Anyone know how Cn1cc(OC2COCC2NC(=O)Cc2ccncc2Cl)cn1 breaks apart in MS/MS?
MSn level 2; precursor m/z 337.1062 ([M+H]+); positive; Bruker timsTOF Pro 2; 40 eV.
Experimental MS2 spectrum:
strong (>30%): 99.055 [C4H7N2O+] 126.011 [C6H5ClN+] 128.026 [C6H7ClN+] 154.006 [C7H5ClNO+]
medium (5-30%): 111.056 [C5H7N2O+] 127.018 135.055 [C7H7N2O+] 167.082 [C8H11N2O2+]
